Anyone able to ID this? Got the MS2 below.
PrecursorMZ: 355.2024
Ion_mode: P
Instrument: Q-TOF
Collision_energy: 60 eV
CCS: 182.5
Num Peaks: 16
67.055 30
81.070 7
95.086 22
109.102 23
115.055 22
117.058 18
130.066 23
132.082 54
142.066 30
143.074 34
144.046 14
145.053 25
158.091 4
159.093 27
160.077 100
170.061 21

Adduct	[M+H]+
Fragments	160.077 C10H10NO+, 143.074 C10H9N+, 132.082 C9H10N+
Diagnostic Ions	159.093 = tryptophan immonium, 130.066 = indolylmethyl (quinolinium)
Formula	C21H26N2O3
Rdbe	10
Smiles	COC(=O)C(Cc1c[nH]c2ccccc12)NC(=O)CC1CC2CCC1C2
